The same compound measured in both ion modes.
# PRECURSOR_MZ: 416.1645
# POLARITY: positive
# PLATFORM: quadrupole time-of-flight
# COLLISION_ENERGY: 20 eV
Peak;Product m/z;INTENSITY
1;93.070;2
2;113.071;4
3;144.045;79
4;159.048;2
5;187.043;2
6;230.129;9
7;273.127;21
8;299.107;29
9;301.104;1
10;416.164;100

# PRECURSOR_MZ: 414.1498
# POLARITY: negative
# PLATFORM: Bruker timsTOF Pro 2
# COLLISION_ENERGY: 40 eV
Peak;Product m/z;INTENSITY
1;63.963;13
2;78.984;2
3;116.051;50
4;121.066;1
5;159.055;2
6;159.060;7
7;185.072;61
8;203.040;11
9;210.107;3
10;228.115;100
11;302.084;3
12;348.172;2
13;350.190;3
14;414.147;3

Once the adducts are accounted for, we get 415.1572 from 416.1645 as [M+H]+, 415.1571 from 414.1498 as [M-H]-.
Proposed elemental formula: C21H25N3O4S
Which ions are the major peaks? from the [M-H]- precursor, 228.115 C13H14N3O-, 185.072 C11H9N2O-, 116.051 C8H6N-, 63.963 O2S-
Which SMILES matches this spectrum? C(=O)(C1CC12CCS(=O)(=O)CC2)N1CCN(C(=O)c2cc3ccccc3[nH]2)CC1
